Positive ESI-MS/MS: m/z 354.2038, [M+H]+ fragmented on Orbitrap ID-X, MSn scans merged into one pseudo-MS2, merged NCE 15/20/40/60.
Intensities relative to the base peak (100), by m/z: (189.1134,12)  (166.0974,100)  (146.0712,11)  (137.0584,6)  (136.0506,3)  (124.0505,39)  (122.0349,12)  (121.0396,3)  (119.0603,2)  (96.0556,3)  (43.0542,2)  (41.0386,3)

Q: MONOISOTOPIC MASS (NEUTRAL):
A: 353.1964
Q: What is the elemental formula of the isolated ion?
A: C18H24N7O+
Q: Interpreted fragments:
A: 189.1134 C10H13N4+; 166.0974 C8H12N3O+; 146.0712 C8H8N3+; 124.0505 C5H6N3O+; 122.0349 C5H4N3O+
Q: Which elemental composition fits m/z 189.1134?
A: C10H13N4+
Q: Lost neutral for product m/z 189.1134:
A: C8H11N3O
Q: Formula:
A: C18H23N7O
Q: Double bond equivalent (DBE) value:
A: 11
Q: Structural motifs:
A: nitrile; urea; pyridine; piperazine; pyrazole
Q: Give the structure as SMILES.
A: C(C)Cc1cc(NC(=O)N2CCN(c3ccc(C#N)cn3)CC2)n(C)n1
